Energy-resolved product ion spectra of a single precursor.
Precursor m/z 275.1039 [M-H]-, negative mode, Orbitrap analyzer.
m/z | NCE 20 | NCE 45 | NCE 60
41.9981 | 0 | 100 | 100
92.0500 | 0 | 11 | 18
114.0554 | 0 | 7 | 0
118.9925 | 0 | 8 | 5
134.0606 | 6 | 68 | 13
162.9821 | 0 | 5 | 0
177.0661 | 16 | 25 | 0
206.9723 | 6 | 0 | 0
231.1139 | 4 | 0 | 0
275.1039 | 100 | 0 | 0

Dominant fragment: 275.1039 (C14H15N2O4-) at low energy, 41.9981 (CNO-) at high energy.
Fragments: 177.0661 C9H9N2O2-; 134.0606 C8H8NO-; 92.0500 C6H6N-; 41.9981 CNO-
Formula: C14H16N2O4
Smiles: CC(=O)Nc1ccc(C(=O)NCC2(C(=O)O)CC2)cc1
